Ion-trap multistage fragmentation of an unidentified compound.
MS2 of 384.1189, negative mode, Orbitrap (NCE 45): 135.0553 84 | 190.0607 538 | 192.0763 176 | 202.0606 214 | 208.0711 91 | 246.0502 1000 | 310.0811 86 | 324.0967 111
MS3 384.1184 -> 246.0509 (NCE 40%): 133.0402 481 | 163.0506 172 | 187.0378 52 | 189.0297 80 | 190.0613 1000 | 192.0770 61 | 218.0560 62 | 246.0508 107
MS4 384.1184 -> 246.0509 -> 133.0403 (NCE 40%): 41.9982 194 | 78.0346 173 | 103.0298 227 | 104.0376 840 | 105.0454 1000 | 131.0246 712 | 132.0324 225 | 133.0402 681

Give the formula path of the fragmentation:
C19H18N3O6- -(C8H10O2)-> C11H8N3O4- -(C4H3NO3)-> C7H5N2O-
ADDUCT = [M-H]-
FORMULA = C19H19N3O6
SMILES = COc1cccc(C2C3=C(COC3=O)Nc3c2c(=O)n(C)c(=O)n3C)c1OC
